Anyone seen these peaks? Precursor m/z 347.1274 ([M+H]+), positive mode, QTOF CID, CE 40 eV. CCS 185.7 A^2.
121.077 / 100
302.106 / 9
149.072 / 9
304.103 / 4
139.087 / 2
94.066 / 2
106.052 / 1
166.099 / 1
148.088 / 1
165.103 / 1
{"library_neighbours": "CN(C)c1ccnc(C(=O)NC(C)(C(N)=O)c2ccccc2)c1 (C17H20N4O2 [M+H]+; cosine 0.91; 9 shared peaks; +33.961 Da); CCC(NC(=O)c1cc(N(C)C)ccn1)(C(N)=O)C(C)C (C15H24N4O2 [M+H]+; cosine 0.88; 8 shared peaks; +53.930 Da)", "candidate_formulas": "C13H28FO3PS2 (-0.1 ppm), C17H19ClN4O2 (+1.4 ppm), C20H17F3O2 (+5.9 ppm), C12H21F3N2O4S (+7.8 ppm); 88 CHNOPSFCl formulas within 10 ppm", "formula": "C17H19ClN4O2", "smiles": "CN(C)c1ccnc(C(=O)NC(C)(C(N)=O)c2cccc(Cl)c2)c1"}
